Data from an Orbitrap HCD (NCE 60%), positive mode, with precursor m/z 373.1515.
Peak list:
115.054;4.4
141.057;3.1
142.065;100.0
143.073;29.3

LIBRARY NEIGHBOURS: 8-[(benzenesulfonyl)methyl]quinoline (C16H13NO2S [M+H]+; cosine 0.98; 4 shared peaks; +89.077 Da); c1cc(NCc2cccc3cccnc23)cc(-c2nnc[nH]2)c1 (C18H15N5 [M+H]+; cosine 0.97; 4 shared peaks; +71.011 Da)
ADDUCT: [M+H]+
NEUTRAL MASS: 372.1447
FORMULA: C19H16N8O
CLASS: Organoheterocyclic compounds / Quinolines and derivatives
SMILES: OCCn1cc(-c2cnc3nnn(Cc4ccc5ncccc5c4)c3n2)cn1
